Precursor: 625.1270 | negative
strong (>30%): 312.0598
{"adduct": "[2M-H]-", "formula": "C13H10F3N3O3", "fragments": "312.0598 C13H9F3N3O3-", "instrument": "Bruker timsTOF Pro 2", "collision_energy": "20 eV", "ccs": "232.9"}
